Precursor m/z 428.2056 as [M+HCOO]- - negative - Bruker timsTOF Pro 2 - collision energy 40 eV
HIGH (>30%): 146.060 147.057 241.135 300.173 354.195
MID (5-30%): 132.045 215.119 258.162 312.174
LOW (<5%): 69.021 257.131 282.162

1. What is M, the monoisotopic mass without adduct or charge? 383.2070
2. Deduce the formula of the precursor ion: C20H26N7O4-
3. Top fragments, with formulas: 300.173 C17H22N3O2-, 258.162 C15H20N3O-, 241.135 C15H17N2O-, 147.057 C8H7N2O-, 146.060 C9H8NO-
4. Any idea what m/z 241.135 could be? C15H17N2O-
5. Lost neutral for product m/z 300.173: C3H4N4O2
6. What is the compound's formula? C19H25N7O2
7. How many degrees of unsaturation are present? 11
8. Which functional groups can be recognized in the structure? amide; aniline nitrogen; benzene ring; piperidine
9. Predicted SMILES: Cc1ccc2oc(N3CCC(C(C)NC(=O)CCn4cnnn4)CC3)nc2c1
